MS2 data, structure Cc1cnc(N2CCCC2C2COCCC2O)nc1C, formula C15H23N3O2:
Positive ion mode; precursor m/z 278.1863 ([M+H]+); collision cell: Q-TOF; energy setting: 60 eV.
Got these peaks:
m/z: 80.050 h: 53
m/z: 107.061 h: 100
m/z: 136.087 h: 87
m/z: 148.088 h: 22
m/z: 160.088 h: 30
m/z: 161.095 h: 57
m/z: 174.103 h: 37
m/z: 176.119 h: 95
Ion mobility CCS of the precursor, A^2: 164.4
